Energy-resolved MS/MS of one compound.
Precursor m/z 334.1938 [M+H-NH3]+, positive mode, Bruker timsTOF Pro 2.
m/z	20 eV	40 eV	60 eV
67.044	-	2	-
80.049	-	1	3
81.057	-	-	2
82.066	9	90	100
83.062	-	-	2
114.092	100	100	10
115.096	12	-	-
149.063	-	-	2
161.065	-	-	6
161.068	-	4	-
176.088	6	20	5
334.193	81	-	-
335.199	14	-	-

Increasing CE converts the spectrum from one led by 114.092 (C6H12NO+) to one led by 82.066 (C5H8N+).
1. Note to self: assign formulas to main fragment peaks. 114.092 C6H12NO+, 82.066 C5H8N+
2. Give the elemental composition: C18H30N4OS
3. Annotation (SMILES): CN(c1nc(CN2CCCCC2C(=O)NC(C)(C)C)cs1)C1CC1
4. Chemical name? N-tert-butyl-1-({2-[cyclopropyl(methyl)amino]-1,3-thiazol-4-yl}methyl)piperidine-2-carboxamide
